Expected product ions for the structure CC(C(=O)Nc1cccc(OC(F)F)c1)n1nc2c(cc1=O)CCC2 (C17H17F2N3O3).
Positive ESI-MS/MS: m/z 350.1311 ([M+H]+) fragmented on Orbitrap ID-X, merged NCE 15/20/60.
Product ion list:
191.0814:999[C10H11N2O2+] 163.0865:981[C9H11N2O+] 137.0708:52[C7H9N2O+]
